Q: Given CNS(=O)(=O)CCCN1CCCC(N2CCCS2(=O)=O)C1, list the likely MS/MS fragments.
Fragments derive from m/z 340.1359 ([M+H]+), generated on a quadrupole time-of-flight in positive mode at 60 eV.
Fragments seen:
5-30% at m/z 70.066, 72.082, 82.065, 98.097, 110.097.
>30% at m/z 78.002, 84.081, 93.996, 96.081, 124.113, 134.028, 136.043.
CCS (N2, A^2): 172.7
